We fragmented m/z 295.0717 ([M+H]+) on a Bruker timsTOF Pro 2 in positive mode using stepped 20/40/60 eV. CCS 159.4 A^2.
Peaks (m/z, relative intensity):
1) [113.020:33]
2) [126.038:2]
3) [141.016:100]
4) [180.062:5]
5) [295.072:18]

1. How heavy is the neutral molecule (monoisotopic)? 294.0638
2. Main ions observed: 180.062 C10H8F2N+; 113.020 C6H3F2+
3. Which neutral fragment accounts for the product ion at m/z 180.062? C4H5NOS
4. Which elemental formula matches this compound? C14H12F2N2OS
5. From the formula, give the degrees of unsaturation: 9
6. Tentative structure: Fc1ccc(F)c(C(=O)N(c2nc(C)cs2)C2CC2)c1
